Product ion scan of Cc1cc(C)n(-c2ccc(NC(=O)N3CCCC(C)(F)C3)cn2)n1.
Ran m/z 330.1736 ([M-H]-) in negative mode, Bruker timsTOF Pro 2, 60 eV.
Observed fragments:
strong (>30%): 95.0616 107.0485 132.0575 169.0403 172.0512 172.0755 187.0997
medium (5-30%): 131.0485 146.0397 146.0721 155.0601 170.0484 170.0587 171.0452 184.0782 185.0702 185.0831 213.0773
